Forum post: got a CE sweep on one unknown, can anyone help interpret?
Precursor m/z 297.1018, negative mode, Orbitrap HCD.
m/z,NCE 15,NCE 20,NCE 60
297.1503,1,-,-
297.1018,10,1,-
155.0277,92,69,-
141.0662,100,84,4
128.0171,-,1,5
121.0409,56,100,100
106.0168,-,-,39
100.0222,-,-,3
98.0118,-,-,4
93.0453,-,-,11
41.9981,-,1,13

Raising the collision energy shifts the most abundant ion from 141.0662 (C6H9N2O2-) to 121.0409 (C6H5N2O-).
adduct: [M-H]-
fragments: 155.0277 C6H7N2OS-, 141.0662 C6H9N2O2-, 121.0409 C6H5N2O-, 93.0453 C5H5N2-, 41.9981 CNO-
formula: C12H18N4O3S
smiles: CNC(=O)c1ccsc1NC(=O)NC(C(N)=O)C(C)C
